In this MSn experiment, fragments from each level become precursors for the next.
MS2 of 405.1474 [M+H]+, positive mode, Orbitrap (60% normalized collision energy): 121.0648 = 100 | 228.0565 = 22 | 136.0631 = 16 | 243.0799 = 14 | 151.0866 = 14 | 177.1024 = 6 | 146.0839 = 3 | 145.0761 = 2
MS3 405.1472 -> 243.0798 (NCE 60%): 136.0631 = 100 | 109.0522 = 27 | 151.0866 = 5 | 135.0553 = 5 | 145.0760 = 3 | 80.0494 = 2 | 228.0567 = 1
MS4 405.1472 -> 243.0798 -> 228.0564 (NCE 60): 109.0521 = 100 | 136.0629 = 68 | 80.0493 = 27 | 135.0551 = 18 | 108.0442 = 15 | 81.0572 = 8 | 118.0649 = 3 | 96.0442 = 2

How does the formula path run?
C20H25N2O5S+ -(C10H10O2)-> C10H15N2O3S+ -(CH3)-> C9H12N2O3S+
Elemental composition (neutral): C20H24N2O5S. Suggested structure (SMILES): COc1ccc(CCC(=O)Nc2cc(N3CCCS3(=O)=O)ccc2OC)cc1.
